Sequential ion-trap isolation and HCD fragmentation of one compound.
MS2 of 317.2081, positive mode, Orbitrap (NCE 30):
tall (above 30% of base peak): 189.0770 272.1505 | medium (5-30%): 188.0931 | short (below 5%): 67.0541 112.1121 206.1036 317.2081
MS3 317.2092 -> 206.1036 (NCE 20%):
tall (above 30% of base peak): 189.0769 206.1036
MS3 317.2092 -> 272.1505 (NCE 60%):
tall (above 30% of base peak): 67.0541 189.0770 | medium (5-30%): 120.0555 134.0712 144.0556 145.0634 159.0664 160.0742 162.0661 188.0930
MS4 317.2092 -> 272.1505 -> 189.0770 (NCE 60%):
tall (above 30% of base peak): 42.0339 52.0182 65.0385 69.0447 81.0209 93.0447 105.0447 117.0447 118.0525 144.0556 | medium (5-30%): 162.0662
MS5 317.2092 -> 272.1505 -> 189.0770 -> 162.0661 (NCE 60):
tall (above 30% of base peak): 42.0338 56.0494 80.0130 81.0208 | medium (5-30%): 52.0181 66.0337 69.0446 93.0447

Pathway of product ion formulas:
C16H25N6O+ -(C7H13N)-> C9H12N5O+
C16H25N6O+ -(C2H7N)-> C14H18N5O+ -(C5H9N)-> C9H9N4O+ -(CHN)-> C8H8N3O+
- Which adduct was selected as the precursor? [M+H]+
- Which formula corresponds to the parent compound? C16H24N6O
- SMILES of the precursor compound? Cc1nn(C)c(-n2cccn2)c1C(=O)NC1CCCC1N(C)C
